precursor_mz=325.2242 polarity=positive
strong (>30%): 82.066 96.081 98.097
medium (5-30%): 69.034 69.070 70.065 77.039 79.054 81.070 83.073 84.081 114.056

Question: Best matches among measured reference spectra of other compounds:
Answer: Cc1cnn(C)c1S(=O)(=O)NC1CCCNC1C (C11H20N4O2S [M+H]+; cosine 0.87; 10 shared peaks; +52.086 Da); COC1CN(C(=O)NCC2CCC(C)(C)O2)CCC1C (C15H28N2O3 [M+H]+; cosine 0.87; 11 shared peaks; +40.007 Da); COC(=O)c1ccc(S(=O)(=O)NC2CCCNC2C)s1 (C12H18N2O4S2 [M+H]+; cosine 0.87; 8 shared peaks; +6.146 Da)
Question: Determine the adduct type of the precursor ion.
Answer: [M+H]+
Question: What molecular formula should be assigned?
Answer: C16H28N4O3
Question: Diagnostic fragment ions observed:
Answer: 84.081 = tetrahydropyridinium (piperidine type)
Question: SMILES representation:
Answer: COC1CN(C(=O)NCCCc2nc(C(C)C)no2)CCC1C
Question: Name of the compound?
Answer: 3-methoxy-4-methyl-N-{3-[3-(propan-2-yl)-1,2,4-oxadiazol-5-yl]propyl}piperidine-1-carboxamide
Question: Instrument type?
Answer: Bruker timsTOF Pro 2
Question: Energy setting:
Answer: 60 eV
Question: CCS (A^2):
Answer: 178.5
